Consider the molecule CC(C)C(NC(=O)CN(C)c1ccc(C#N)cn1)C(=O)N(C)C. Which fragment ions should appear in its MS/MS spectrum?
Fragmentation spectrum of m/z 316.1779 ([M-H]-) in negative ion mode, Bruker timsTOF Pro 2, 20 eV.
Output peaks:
103.0298/8,131.0488/10,132.0567/40,146.0727/83,157.0289/3,172.0517/21,316.1780/100
Collision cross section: 176.9
